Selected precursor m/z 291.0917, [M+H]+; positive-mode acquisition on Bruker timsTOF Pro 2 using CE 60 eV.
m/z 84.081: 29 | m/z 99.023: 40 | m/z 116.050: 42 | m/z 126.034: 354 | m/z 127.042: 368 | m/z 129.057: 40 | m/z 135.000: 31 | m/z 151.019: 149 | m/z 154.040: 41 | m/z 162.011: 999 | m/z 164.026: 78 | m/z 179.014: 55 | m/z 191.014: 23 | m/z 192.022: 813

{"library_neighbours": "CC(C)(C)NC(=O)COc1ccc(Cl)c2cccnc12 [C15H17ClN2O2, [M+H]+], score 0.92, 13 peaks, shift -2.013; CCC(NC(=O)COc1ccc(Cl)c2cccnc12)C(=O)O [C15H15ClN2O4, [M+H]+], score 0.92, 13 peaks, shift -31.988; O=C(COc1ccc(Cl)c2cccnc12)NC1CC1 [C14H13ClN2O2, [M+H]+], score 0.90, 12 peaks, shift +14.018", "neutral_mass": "290.0822", "candidate_formulas": "C12H19ClN2O2S (-4.0 ppm), C11H16FN2O4P (+4.3 ppm), C9H14N4O7 (-6.3 ppm), C15H15ClN2O2 (+7.6 ppm), C7H14ClF3N6O (-8.8 ppm); 47 CHNOPSFCl formulas within 10 ppm", "formula": "C15H15ClN2O2", "precursor_ion": "C15H16ClN2O2+", "fragments": "192.022 C10H7ClNO+, 164.026 C9H7ClN+, 162.011 C9H5ClN+, 127.042 C9H5N+, 126.034 C9H4N+", "smiles": "O=C(COc1ccc(Cl)c2cccnc12)N1CCCC1", "name": "2-[(5-chloroquinolin-8-yl)oxy]-1-(pyrrolidin-1-yl)ethan-1-one"}
